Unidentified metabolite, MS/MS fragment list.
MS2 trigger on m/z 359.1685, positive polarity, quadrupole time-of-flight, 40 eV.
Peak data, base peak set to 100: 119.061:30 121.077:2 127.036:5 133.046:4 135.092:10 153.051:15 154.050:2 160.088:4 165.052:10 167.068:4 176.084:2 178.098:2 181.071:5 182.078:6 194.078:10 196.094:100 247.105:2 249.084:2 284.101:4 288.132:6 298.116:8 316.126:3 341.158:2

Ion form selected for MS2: [M+H]+. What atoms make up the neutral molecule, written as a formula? C19H20F2N4O. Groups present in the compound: amide, tertiary amine, benzene ring, pyrrolidine, pyrimidine, aryl fluoride. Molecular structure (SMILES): CN1CCC(NC(=O)c2ccnc(C3CC3)n2)C1c1ccc(F)c(F)c1.
